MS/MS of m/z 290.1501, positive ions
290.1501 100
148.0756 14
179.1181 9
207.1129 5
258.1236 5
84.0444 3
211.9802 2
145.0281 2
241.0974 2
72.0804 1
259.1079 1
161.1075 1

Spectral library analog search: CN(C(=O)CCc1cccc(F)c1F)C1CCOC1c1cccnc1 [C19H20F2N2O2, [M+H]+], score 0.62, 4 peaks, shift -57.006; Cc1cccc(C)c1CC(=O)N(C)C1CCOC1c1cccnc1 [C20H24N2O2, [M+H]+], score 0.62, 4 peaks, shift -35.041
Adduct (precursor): [M+H]+
Identify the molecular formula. C15H19N3O3
What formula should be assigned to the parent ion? C15H20N3O3+
Annotate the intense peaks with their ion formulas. 207.1129 C11H15N2O2+, 179.1181 C10H15N2O+, 148.0756 C9H10NO+
Determine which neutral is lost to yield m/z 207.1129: C4H5NO
Putative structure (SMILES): CN(C(=O)C1CCC(=O)N1)C1CCOC1c1cccnc1
Instrument: Orbitrap ID-X
Which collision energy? 20% (normalized)
